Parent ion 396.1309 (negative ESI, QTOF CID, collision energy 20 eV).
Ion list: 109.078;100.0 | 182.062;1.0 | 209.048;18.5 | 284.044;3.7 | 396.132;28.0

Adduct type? [M-H]-. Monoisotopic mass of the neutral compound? 397.1384. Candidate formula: C17H21F2N5O2S. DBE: 9. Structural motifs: amide; thioether; benzene ring. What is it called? 2-[(1-cyclopentyl-1H-1,2,3,4-tetrazol-5-yl)sulfanyl]-N-{[4-(difluoromethoxy)phenyl]methyl}-N-methylacetamide. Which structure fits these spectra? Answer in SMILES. CN(Cc1ccc(OC(F)F)cc1)C(=O)CSc1nnnn1C1CCCC1.
